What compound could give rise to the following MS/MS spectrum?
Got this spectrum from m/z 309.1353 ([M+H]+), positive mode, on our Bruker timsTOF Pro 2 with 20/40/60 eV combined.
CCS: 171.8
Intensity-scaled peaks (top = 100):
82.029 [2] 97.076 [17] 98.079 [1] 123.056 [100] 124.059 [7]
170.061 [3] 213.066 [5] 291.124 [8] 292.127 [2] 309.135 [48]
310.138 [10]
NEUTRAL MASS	308.1273
PRECURSOR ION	C17H17N4O2+
FRAGMENTS	291.124 C17H15N4O+, 213.066 C12H9N2O2+, 170.061 C11H8NO+, 123.056 C6H7N2O+, 97.076 C5H9N2+
NEUTRAL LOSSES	H2O (water) to 291.124
FORMULA	C17H16N4O2
RDBE	12
GROUPS	amide, benzene ring, pyridine, pyrazole
SMILES	Cc1nn(C)cc1C(=O)Nc1cccc(Oc2ccccn2)c1
